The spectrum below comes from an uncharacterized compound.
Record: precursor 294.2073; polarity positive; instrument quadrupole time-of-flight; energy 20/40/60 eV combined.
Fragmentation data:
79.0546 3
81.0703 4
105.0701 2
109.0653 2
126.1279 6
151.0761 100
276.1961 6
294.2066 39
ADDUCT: [M+H]+
NEUTRAL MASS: 293.1991
PRECURSOR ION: C17H28NO3+
FRAGMENTS: 276.1961 C17H26NO2+; 151.0761 C9H11O2+; 126.1279 C8H16N+; 81.0703 C6H9+
NEUTRAL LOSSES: H2O (water) to 276.1961
FORMULA: C17H27NO3
RDBE: 5
GROUPS: amide, alcohol, furan
SMILES: Cc1oc(C(C)C)cc1C(=O)N1CCC(O)CC(C)(C)C1
